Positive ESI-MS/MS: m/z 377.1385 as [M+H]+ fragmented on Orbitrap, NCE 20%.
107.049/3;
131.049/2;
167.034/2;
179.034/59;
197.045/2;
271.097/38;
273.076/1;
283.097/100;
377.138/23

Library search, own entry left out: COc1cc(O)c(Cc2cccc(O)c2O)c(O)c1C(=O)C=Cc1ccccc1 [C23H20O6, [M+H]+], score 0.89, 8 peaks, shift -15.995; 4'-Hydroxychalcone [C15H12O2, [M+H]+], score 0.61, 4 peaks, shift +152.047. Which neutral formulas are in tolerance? C19H16F4N4 (+0.3 ppm), C23H20O5 (+0.4 ppm), C14H30FO4PS2 (+1.3 ppm), C13H18F2N6O5 (+1.5 ppm), C16H17F5N4O (-2.7 ppm); 63 CHNOPSFCl formulas within 5 ppm. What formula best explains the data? C23H20O5. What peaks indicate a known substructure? 107.049 = hydroxybenzyl. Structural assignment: COc1cc(O)c(Cc2ccccc2O)c(O)c1C(=O)C=Cc1ccccc1.
